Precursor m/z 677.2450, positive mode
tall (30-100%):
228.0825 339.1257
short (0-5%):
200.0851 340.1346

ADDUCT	[2M+H]+
NEUTRAL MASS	338.1179
FORMULA	C18H15FN4O2
PRECURSOR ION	C36H31F2N8O4+
SMILES	O=C(Nc1ccc(F)cc1)c1ccc(CNC(=O)c2cc[nH]n2)cc1
INSTRUMENT	Bruker timsTOF Pro 2
COLLISION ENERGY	40 eV
CCS	250.6
